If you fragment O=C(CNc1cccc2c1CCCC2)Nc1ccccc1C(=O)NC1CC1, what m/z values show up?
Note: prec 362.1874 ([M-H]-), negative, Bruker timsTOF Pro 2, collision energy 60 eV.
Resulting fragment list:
strong (>30%): 92.051
medium (5-30%): 157.076 145.041
weak (<5%): 175.087 156.080
Collision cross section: 198.9
